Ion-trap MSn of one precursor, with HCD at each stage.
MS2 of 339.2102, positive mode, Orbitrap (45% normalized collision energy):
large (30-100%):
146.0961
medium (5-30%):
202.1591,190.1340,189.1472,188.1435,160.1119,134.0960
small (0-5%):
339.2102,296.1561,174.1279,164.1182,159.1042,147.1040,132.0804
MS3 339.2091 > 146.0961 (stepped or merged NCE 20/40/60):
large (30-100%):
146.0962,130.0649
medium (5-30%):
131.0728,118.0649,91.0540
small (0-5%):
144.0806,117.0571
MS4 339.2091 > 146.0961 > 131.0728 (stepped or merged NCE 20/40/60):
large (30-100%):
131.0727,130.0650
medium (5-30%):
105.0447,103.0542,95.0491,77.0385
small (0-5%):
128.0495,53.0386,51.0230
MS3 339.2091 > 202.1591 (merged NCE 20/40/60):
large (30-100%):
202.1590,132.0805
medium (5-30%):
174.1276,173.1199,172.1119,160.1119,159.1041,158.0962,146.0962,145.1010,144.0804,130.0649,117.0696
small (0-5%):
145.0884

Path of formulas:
C18H31N2O2S+ -(C8H19NO2S)-> C10H12N+ -(CH3)-> C9H9N+
C18H31N2O2S+ -(C4H11NO2S)-> C14H20N+
adduct	[M+H]+
formula	C18H30N2O2S
smiles	CCCN1CCCc2cc(CCNS(=O)(=O)CC(C)C)ccc21
